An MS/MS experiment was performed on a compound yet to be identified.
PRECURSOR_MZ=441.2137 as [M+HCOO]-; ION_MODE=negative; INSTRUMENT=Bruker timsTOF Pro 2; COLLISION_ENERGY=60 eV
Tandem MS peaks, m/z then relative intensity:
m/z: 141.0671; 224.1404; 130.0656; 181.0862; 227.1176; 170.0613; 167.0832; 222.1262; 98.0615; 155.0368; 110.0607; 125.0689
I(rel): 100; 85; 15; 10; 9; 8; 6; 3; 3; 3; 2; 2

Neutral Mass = 396.2161
Fragments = 227.1176 C14H15N2O-; 224.1404 C11H18N3O2-; 170.0613 C11H8NO-; 141.0671 C6H9N2O2-; 130.0656 C9H8N-
Formula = C22H28N4O3
Smiles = C1CC(C(=O)NCCN(C(=O)Cn2cc(C)c3ccccc32)C2CC2)N(C)C1=O
